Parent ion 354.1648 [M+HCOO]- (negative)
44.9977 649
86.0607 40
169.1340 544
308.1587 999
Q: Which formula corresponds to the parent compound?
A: C13H22F3N3O2
Q: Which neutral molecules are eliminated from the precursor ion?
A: CH2O2 (formic acid from the adduct) to 308.1587
Q: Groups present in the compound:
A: amide; urea; trifluoromethyl
Q: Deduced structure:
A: CC(C)C(=O)N1CCCN(C(=O)NC(C)C(F)(F)F)CC1
Q: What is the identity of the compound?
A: 4-(2-methylpropanoyl)-N-(1,1,1-trifluoropropan-2-yl)-1,4-diazepane-1-carboxamide
Q: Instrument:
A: Orbitrap ID-X
Q: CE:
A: 20% (normalized)
